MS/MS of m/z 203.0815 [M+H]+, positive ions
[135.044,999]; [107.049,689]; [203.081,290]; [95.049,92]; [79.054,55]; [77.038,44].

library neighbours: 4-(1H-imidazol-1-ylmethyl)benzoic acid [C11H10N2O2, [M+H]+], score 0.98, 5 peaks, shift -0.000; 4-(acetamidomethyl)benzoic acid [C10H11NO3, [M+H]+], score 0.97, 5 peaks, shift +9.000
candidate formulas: C11H10N2O2 (0.0 ppm), C8H14ClF3 (+3.0 ppm), C6H13F3N2S (-4.6 ppm); 4 CHNOPSFCl formulas within 5 ppm
formula: C11H10N2O2
fragments: 77.038 C6H5+
rdbe: 8
smiles: Cc1nc2ccc(C(=O)O)cc2nc1C
instrument: Orbitrap ID-X
collision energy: stepped or merged NCE 15/20/30/60
